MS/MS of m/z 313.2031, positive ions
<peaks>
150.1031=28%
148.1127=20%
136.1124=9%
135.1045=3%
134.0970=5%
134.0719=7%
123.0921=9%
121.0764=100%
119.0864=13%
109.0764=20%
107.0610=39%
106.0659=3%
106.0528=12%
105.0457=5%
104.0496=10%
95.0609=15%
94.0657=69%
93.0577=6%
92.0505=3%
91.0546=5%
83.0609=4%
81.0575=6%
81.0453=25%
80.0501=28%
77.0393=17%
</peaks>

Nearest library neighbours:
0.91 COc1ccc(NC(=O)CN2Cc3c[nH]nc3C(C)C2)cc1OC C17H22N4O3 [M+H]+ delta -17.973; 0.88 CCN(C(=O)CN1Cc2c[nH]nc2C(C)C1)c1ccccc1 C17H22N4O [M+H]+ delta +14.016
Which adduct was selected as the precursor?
[M+H]+
Which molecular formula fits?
C18H24N4O
Fragmentation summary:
150.1031 C8H12N3+, 121.0764 C7H9N2+, 107.0610 C6H7N2+, 94.0657 C6H8N+, 80.0501 C5H6N+
Structurally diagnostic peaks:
77.0393 = phenyl
Give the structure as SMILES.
Cc1cc(C)c(NC(=O)CN2Cc3c[nH]nc3C(C)C2)c(C)c1
MS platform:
Bruker timsTOF Pro 2
Energy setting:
60 eV
CCS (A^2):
181.8
